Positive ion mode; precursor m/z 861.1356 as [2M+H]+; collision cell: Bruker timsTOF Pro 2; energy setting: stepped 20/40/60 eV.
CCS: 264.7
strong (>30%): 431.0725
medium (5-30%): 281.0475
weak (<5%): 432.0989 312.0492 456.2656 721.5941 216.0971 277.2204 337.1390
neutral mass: 430.0657
formula: C20H18N2O5S2
precursor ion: C40H37N4O10S4+
rdbe: 13
smiles: O=C(O)c1cccc(-c2nc(-c3ccc(S(=O)(=O)N4CCOCC4)cc3)cs2)c1
